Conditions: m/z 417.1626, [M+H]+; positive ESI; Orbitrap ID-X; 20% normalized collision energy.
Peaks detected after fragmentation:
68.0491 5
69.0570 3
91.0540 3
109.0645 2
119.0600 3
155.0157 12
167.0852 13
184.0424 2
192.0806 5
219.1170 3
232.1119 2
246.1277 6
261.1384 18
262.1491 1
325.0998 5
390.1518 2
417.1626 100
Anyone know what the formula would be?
C25H24N2O2S
Please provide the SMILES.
Cc1ccc(S(=O)(=O)N2CCC(C(C#N)(c3ccccc3)c3ccccc3)C2)cc1
